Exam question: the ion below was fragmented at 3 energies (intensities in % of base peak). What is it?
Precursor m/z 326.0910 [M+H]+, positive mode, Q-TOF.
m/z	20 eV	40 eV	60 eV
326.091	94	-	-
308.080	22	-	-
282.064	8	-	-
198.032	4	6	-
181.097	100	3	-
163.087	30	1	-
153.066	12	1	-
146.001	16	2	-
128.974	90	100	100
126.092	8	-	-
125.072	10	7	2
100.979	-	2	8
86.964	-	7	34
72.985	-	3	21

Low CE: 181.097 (C9H13N2O2+) most intense. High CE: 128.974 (C5H2ClO2+) most intense.
{"fragments": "308.080 C14H15ClN3O3+; 181.097 C9H13N2O2+; 163.087 C9H11N2O+; 153.066 C7H9N2O2+; 146.001 C5H5ClNO2+; 128.974 C5H2ClO2+; 125.072 C6H9N2O+; 72.985 C3H2Cl+", "formula": "C14H16ClN3O4", "smiles": "CCn1cc(OC2COCC2NC(=O)c2ccoc2Cl)cn1"}
